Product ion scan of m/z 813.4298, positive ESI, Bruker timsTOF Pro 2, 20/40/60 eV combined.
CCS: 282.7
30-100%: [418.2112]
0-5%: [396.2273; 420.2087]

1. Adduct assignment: [2M+Na]+
2. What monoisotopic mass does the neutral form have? 395.2209
3. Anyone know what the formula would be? C23H29N3O3
4. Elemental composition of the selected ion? C46H58N6NaO6+
